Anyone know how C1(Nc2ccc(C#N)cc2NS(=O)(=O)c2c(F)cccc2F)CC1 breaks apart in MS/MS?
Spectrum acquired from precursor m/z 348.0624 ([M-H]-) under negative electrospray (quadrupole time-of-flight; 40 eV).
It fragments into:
73.0091:3 93.0153:28 113.0214:100[C6H3F2-] 142.0408:3[C8H4N3-] 223.0543:7
